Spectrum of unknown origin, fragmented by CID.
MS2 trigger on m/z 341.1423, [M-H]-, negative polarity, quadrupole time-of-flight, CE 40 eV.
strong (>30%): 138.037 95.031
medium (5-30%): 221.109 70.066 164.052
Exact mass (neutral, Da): 342.1492
Main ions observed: 221.109 C12H14FN2O-, 138.037 C7H5FNO-, 95.031 C6H4F-
Formula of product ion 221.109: C12H14FN2O-
Q: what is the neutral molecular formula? C18H19FN4O2
RDB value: 11
Functional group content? amide; urea; benzene ring; pyridine; aryl fluoride
SMILES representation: O=C(Nc1ccncc1)N1CCCN(C(=O)c2ccc(F)cc2)CC1
